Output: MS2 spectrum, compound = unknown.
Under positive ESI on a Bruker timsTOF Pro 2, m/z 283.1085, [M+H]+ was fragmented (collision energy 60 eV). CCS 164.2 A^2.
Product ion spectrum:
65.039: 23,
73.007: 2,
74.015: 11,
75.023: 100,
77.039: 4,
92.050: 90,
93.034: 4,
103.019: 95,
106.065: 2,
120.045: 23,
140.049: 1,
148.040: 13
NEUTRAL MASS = 282.1004
PRECURSOR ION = C16H15N2O3+
FRAGMENTS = 120.045 C7H6NO+; 103.019 C7H3O+; 92.050 C6H6N+; 75.023 C6H3+; 65.039 C5H5+
DIAGNOSTIC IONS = 77.039 = phenyl
FORMULA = C16H14N2O3
RDBE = 11
GROUPS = amide; benzene ring
SMILES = N1(C(=O)c2cccc(C(N)=O)c2)CCOc2ccccc21
